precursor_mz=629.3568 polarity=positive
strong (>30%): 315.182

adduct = [2M+H]+
formula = C17H22N4O2
instrument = Bruker timsTOF Pro 2
collision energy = 20 eV
ccs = 250.1
